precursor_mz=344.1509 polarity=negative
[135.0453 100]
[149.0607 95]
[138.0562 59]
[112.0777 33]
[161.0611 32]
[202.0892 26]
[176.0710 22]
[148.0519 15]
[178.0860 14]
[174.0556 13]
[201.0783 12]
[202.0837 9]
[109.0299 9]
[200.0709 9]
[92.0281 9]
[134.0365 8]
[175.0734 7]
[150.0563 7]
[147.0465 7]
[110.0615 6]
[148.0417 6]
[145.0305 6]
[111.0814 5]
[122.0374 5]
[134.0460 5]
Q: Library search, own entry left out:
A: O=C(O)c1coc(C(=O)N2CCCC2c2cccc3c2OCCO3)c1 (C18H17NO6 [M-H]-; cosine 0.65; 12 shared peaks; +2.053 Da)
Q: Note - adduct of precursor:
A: [M-H]-
Q: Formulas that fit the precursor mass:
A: C20H27NS2 (-0.9 ppm), C14H26F3NO3S (-1.1 ppm), C19H23NO5 (+1.6 ppm), C20H19N5O (-2.3 ppm), C14H21F2N5O3 (-8.9 ppm); 49 CHNOPSFCl formulas within 10 ppm
Q: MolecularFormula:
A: C19H23NO5
Q: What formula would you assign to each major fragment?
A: 161.0611 C10H9O2-; 149.0607 C9H9O2-; 138.0562 C7H8NO2-; 135.0453 C8H7O2-; 112.0777 C6H10NO-
Q: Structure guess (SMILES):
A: O=C(O)C1CCC(C(=O)N2CCCC2c2cccc3c2OCCO3)C1
Q: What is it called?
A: rac-(1R,3S)-3-[2-(2,3-dihydro-1,4-benzodioxin-5-yl)pyrrolidine-1-carbonyl]cyclopentane-1-carboxylic acid
Q: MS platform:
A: Bruker timsTOF Pro 2
Q: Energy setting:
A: 60 eV
Q: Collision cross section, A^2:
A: 179.8
